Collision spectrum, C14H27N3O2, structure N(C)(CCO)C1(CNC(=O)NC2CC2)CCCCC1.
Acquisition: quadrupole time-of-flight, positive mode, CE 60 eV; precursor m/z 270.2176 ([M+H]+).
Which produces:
67.0552/4|68.0593/3|76.0770/16|77.0394/16|80.0636/13|82.0650/2|91.0561/5|93.0714/30|95.0869/100|112.1138/4|120.0913/4|152.0639/3
CCS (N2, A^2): 162.9
